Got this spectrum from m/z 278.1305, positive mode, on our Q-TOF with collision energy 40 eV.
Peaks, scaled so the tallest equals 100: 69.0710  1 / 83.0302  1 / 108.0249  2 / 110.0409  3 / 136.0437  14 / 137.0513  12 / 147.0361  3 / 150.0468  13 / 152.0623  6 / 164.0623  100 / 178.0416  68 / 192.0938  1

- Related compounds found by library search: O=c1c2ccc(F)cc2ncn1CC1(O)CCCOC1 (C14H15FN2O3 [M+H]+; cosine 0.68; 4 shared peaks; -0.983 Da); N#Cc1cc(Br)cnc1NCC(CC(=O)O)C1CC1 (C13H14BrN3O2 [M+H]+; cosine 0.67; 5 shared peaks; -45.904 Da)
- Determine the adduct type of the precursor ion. [M+H]+
- How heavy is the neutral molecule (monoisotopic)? 277.1227
- Formula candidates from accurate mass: C14H16FN3O2 (+2.1 ppm), C11H20ClF4N (+4.3 ppm), C17H15N3O (+6.2 ppm); 17 CHNOPSFCl formulas within 10 ppm
- Formula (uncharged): C14H16FN3O2
- Propose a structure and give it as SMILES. n1c(NC(=O)C2(C(C)C)COC2)[nH]c2cc(F)ccc12
- Name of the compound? N-(6-fluoro-1H-1,3-benzodiazol-2-yl)-3-(propan-2-yl)oxetane-3-carboxamide
